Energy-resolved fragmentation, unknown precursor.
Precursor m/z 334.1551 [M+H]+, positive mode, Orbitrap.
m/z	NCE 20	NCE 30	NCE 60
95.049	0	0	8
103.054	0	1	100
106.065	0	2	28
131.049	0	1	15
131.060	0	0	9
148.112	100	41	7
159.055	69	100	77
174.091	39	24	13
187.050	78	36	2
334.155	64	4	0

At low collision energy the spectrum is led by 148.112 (C10H14N+); at high energy, 103.054 (C8H7+) takes over.
Fragments	187.050 C10H7N2O2+; 174.091 C11H12NO+; 159.055 C9H7N2O+; 148.112 C10H14N+; 131.049 C9H7O+; 106.065 C7H8N+; 103.054 C8H7+
Formula	C20H19N3O2
Smiles	CC1Cc2ccccc2N(C(=O)Cc2n[nH]c(=O)c3ccccc23)C1
